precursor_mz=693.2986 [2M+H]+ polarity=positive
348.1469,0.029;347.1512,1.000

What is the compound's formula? C17H19FN4O3. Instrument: Bruker timsTOF Pro 2. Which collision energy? 20 eV.
